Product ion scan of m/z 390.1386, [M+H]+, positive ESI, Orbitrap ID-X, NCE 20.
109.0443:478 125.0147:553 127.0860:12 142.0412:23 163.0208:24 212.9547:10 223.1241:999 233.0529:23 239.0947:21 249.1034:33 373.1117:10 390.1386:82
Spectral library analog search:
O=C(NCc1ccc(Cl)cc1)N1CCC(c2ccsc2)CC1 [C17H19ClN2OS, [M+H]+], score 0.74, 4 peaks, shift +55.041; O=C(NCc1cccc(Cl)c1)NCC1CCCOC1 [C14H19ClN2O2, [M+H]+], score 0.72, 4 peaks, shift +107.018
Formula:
C20H21ClFN3O2
Notes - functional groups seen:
lactam, urea, benzene ring, aryl fluoride, aryl chloride
Output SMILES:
O=C(NCc1ccc(Cl)cc1)NCC1CC(=O)N(Cc2ccc(F)cc2)C1
